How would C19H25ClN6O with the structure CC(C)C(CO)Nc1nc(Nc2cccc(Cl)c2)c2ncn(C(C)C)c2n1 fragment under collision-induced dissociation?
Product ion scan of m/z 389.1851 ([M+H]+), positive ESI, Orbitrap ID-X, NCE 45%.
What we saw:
Tall: 261.0649. Medium: 303.1123, 273.0654. Short: 69.0697, 347.1382, 329.1276, 244.0387, 315.1121.
